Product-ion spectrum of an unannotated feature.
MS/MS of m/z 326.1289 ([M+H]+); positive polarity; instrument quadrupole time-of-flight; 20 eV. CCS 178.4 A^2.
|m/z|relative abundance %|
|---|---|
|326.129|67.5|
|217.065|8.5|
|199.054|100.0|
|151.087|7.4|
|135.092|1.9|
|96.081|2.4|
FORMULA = C13H19N5O3S
SMILES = C1(C)CCCc2nc(S(=O)(=O)Nc3noc(C(C)C)n3)cn21
